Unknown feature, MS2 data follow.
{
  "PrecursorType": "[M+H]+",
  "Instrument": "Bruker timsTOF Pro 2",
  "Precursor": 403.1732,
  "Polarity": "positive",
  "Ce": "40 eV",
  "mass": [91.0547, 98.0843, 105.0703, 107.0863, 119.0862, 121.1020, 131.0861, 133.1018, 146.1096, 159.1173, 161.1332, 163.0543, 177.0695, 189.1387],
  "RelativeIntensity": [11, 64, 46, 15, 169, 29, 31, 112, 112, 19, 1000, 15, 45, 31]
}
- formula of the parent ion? C18H31N2O4S2+
- Assigned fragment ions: 177.0695 C6H13N2O2S+, 161.1332 C12H17+, 146.1096 C11H14+, 105.0703 C8H9+, 98.0843 C5H10N2+
- Give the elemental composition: C18H30N2O4S2
- Deduced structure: O=S(=O)(c1c(C)cc(C(C)(C)C)cc1C)N1CCCN(S(C)(=O)=O)CC1
